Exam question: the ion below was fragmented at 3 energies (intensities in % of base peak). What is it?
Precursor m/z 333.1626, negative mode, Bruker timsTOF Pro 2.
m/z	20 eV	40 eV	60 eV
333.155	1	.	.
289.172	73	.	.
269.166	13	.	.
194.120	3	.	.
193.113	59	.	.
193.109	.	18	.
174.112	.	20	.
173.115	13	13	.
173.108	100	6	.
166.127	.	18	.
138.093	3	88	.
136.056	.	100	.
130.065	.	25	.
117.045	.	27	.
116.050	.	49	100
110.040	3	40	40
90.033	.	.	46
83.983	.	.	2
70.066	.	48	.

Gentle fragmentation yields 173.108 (C11H13N2-) as the main ion, while stronger fragmentation makes 116.050 (C8H6N-) the main ion.
Adduct: [M-H]-
Formula: C18H23FN2O3
Smiles: C1CN(C(=O)C2(C(=O)O)CCCC2)CCN(c2ccccc2F)C1
